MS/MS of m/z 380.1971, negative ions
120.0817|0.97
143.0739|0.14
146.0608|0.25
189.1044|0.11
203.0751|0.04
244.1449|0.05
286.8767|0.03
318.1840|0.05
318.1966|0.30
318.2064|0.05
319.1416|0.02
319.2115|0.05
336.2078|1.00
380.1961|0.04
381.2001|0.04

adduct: [M-H]-
formula: C22H27N3O3
fragments: 336.2078 C21H26N3O-, 318.1966 C21H24N3-, 120.0817 C8H10N-
neutral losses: CO2 (carbon dioxide) to 336.2078
groups: carboxylic acid, amide, tertiary amine, benzene ring, piperazine
smiles: Cc1cccc(C)c1NC(=O)CN1CCN(Cc2cccc(C(=O)O)c2)CC1
instrument: Bruker timsTOF Pro 2
collision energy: 40 eV
ccs: 218.1
